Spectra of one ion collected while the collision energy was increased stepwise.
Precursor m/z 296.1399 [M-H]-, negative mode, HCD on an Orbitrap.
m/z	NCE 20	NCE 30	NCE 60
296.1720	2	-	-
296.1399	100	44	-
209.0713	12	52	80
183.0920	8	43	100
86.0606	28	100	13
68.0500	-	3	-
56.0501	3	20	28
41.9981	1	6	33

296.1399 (C17H18N3O2-) rules the low-energy spectrum, and 183.0920 (C12H11N2-) rules the high-energy one.
Formula	C17H19N3O2
Smiles	Cc1ccc(-c2cccnc2)cc1NC(=O)N1CCOCC1
